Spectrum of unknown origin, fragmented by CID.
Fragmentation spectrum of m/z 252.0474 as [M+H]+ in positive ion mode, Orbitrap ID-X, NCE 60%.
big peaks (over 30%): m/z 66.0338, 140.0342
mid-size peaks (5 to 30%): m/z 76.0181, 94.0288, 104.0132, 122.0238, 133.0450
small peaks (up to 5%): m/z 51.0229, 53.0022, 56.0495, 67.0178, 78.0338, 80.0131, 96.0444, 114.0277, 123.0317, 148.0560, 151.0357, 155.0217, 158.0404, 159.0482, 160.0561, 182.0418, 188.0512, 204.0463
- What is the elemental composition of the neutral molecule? C12H7F2NO3
- Calc. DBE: 9
- Translate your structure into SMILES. c1cnc(Oc2ccc(F)cc2F)cc1C(=O)O
